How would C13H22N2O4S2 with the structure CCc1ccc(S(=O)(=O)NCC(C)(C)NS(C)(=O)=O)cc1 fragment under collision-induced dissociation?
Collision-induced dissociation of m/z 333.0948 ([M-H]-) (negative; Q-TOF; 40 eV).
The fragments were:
# small [<5%]
169.033,79.981
# medium [5-30%]
255.118,120.082,93.997,78.973
# large [>30%]
184.044
Collision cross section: 178.9
